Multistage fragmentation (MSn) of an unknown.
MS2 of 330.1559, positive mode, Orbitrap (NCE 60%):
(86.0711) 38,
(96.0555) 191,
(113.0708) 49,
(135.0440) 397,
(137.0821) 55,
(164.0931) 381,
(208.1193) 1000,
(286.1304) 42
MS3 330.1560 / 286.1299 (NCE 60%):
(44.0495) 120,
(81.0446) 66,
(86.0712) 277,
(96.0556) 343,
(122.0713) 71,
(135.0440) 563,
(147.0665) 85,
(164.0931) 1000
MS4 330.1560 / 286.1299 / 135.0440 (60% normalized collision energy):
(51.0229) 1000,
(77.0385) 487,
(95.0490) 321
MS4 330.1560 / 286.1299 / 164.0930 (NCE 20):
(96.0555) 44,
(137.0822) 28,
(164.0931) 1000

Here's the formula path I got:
C16H20N5O3+, minus C2H4O gives C14H16N5O2+, minus C6H9N5 gives C8H7O2+
C16H20N5O3+, minus C2H4O gives C14H16N5O2+, minus C7H6O2 gives C7H10N5+
adduct: [M+H]+
formula: C16H19N5O3
smiles: Nc1nc(N2CCOCC2)nc(N)c1Cc1ccc2c(c1)OCO2
